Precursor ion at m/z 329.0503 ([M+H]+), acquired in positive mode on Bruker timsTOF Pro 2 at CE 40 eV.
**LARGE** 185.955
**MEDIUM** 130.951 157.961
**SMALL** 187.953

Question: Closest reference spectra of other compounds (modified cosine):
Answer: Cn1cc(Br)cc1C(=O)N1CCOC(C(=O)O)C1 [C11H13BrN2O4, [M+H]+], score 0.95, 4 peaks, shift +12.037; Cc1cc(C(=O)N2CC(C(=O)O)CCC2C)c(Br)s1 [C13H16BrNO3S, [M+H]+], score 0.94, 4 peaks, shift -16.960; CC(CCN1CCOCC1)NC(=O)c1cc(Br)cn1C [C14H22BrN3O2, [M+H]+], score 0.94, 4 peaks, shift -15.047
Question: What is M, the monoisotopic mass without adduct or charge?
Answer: 328.0423
Question: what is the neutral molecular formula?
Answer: C13H17BrN2O3
Question: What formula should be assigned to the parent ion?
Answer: C13H18BrN2O3+
Question: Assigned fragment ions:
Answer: 185.955 C6H5BrNO+, 157.961 C5H5BrN+
Question: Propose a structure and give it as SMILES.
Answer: Cn1cc(Br)cc1C(=O)N(CC(C)C(=O)O)C1CC1
